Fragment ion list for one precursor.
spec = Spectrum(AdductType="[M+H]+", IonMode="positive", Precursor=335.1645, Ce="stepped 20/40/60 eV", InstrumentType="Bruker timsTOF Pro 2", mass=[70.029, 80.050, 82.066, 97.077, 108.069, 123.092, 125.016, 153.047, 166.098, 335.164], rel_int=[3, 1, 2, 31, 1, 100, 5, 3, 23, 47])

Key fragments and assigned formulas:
166.098 C8H12N3O+, 153.047 C9H10Cl+, 125.016 C7H6Cl+, 123.092 C7H11N2+, 97.077 C5H9N2+
Assign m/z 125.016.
C7H6Cl+
Give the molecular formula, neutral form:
C17H23ClN4O
Q: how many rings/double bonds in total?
8
SMILES:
c1ccc(Cl)cc1C(C)(C)NC(=O)NC(C)c1cn(C)nc1C
